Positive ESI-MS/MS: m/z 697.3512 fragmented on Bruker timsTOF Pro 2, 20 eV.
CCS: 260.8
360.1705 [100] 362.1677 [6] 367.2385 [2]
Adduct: [2M+Na]+
Neutral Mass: 337.1802
Formula: C17H24FN3O3
